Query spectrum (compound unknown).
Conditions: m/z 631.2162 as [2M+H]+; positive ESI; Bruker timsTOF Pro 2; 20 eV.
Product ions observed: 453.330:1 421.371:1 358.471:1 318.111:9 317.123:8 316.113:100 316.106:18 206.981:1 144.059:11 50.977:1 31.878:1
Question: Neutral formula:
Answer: C16H17N3O2S
Question: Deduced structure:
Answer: Cc1ccc2occ(CC(=O)Nc3nnc(C(C)C)s3)c2c1
Question: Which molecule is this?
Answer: 2-(5-methyl-1-benzofuran-3-yl)-N-[5-(propan-2-yl)-1,3,4-thiadiazol-2-yl]acetamide
